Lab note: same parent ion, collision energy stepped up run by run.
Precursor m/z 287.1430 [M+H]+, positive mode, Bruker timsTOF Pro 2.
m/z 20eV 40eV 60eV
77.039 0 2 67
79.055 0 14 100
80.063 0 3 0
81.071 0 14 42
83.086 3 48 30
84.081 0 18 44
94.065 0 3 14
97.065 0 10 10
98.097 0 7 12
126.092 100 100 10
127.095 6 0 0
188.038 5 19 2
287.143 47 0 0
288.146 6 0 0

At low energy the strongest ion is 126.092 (C7H12NO+), but at high energy 79.055 (C6H7+) outgrows it.
{"fragments": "188.038 C7H10NO3S+; 126.092 C7H12NO+; 98.097 C6H12N+; 97.065 C6H9O+; 94.065 C6H8N+; 84.081 C5H10N+; 83.086 C6H11+; 81.071 C6H9+", "formula": "C13H22N2O3S", "smiles": "CC1CCN(C(=O)N2CC3CCS(=O)(=O)C3C2)CC1", "name": "(3aS,6aS)-5-(4-methylpiperidine-1-carbonyl)-hexahydro-2H-1lambda6-thieno[2,3-c]pyrrole-1,1-dione"}
